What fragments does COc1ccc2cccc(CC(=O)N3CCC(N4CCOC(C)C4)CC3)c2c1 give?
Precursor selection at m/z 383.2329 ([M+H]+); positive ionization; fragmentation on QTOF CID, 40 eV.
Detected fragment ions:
peaks <- data.frame(productMz = c(383.2348, 282.1500, 240.1009, 212.1079, 185.1656, 171.0812, 102.0919, 84.0811),
  I = c(3, 3, 3, 15, 8, 100, 11, 68),
  assignment = c("C23H31N2O3+", "C18H20NO2+", "C15H14NO2+", "C14H14NO+", "C10H21N2O+", "C12H11O+", "C5H12NO+", "C5H10N+"))
